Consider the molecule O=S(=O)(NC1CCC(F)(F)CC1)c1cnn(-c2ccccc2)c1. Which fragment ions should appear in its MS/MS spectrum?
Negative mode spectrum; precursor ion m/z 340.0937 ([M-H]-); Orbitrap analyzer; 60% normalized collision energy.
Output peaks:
143.0614 999
141.0458 243
120.0452 30
116.0505 77
92.0504 353
63.9622 41
50.0033 239
